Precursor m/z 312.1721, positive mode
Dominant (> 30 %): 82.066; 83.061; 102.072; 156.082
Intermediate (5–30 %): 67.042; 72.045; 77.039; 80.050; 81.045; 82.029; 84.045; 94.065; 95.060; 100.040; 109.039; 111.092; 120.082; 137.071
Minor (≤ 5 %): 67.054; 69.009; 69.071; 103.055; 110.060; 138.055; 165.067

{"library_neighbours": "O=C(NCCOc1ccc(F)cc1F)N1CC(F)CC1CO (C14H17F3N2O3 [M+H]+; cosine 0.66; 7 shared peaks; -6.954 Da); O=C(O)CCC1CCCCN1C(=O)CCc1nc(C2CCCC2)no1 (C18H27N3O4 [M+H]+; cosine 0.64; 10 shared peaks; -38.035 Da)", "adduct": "[M+H]+", "candidate_formulas": "C15H22FN3O3 (+1.0 ppm), C23H21N (-8.3 ppm), C11H18FN9O (+9.6 ppm); 26 CHNOPSFCl formulas within 10 ppm", "formula": "C15H22FN3O3", "precursor_ion": "C15H23FN3O3+", "groups": "amide, alcohol, pyrrolidine", "smiles": "O=C(CCc1nc(C2CCCC2)no1)N1CC(F)CC1CO", "instrument": "Bruker timsTOF Pro 2", "collision_energy": "60 eV", "ccs": "175.6"}
